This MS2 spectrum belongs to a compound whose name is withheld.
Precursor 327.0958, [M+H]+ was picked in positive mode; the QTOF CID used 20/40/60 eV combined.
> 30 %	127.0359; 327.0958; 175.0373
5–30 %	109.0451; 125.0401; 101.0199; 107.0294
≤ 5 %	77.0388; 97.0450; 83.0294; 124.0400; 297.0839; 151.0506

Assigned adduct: [M+H]+. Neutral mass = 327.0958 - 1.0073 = 326.0885 Da.
Taking C15H13F3N2O3 from the 80 candidates at 10 ppm (+2.1 ppm error, RDBE 9).
Subformula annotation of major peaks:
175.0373 C8H6F3O+, loss of C7H8N2O2
127.0359 C7H5F2+, loss of C8H9FN2O3
125.0401 C7H6FO+, loss of C8H8F2N2O2
109.0451 C7H6F+, loss of C8H8F2N2O3; fluorobenzyl
107.0294 C7H4F+, loss of C8H10F2N2O3
97.0450 C6H6F+, loss of C9H8F2N2O3
77.0388 C6H5+, loss of C9H9F3N2O3; phenyl
Everything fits O=c1c2c(ncn1Cc1cc(F)ccc1OC(F)F)CCOC2, a C15H13F3N2O3 molecule.
